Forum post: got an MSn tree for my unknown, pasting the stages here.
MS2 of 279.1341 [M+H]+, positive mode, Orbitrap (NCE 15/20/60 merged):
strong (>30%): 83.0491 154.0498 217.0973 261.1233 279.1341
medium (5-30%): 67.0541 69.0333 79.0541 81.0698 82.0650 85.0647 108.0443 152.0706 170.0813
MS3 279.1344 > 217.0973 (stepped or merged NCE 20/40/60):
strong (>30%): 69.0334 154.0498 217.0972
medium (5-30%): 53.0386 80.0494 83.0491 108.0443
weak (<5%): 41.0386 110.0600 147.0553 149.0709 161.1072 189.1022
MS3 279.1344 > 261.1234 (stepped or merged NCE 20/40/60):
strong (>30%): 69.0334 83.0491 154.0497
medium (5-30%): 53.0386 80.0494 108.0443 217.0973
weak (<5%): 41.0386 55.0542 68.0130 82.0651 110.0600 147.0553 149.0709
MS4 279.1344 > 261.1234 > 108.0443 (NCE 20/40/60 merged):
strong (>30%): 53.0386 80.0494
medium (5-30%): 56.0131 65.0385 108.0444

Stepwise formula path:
C14H19N2O4+ -(C2H6O2)-> C12H13N2O2+
C14H19N2O4+ -(H2O)-> C14H17N2O3+ -(C8H11NO2)-> C6H6NO+
1. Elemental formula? C14H18N2O4
2. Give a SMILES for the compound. O=C(O)CC1CCN(C(=O)c2cc(C3CC3)on2)CC1
